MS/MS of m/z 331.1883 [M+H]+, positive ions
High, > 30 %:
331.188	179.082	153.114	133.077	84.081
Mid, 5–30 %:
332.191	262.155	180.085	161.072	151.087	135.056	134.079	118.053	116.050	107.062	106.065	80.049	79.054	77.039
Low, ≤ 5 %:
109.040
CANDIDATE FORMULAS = C16H22N6O2 (+1.8 ppm), C15H26F4O3 (-2.4 ppm), C11H22F4N6O (+5.8 ppm), C13H26N6O2S (-8.4 ppm); 38 CHNOPSFCl formulas within 10 ppm
FORMULA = C16H22N6O2
FRAGMENTS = 179.082 C9H11N2O2+; 133.077 C8H9N2+; 84.081 C5H10N+
DIAGNOSTIC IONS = 84.081 = tetrahydropyridinium (piperidine type)
GROUPS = amide; piperidine; pyrazole
SMILES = O=C(c1c[nH]nc1C1CCOCC1)N1CCCC(n2ccnn2)C1
INSTRUMENT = Bruker timsTOF Pro 2
COLLISION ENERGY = stepped 20/40/60 eV
CCS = 169.3
